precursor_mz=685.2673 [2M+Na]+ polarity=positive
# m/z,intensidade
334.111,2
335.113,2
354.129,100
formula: C14H25N3O2S2
precursor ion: C28H50N6NaO4S4+
instrument: Bruker timsTOF Pro 2
collision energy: 40 eV
ccs: 258.6
